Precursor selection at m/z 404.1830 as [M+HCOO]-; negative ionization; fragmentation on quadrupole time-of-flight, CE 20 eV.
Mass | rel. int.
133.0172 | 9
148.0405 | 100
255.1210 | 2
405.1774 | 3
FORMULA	C19H25N3O4
SMILES	c1cc(OCCCC(=O)NCC(=O)N2CCCCC2)c(OC)cc1C#N
NAME	4-(4-cyano-2-methoxyphenoxy)-N-[2-oxo-2-(piperidin-1-yl)ethyl]butanamide
